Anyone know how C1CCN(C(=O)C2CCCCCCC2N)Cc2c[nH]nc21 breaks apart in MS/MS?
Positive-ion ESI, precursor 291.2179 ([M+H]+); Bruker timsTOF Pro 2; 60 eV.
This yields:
77.0394 5
79.0551 3
80.0506 6
81.0454 13
91.0548 7
93.0576 3
94.0657 22
95.0610 78
106.0530 3
109.0772 24
121.0768 100
138.1033 8
